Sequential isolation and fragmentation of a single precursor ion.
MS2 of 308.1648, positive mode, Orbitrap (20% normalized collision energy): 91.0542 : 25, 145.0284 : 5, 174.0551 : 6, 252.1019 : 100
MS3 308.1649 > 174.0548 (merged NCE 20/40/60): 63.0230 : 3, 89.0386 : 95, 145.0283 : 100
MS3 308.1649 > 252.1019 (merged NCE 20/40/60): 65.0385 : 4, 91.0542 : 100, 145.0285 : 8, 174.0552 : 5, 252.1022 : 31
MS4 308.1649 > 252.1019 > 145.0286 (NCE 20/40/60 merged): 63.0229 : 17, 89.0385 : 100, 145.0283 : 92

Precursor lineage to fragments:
C20H22NO2+ -(C10H14)-> C10H8NO2+
C20H22NO2+ -(C4H8)-> C16H14NO2+ -(C7H9N)-> C9H5O2+
Which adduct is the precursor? [M+H]+. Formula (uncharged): C20H21NO2. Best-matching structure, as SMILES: CC(C)(C)N(Cc1ccccc1)C(=O)c1cc2ccccc2o1.
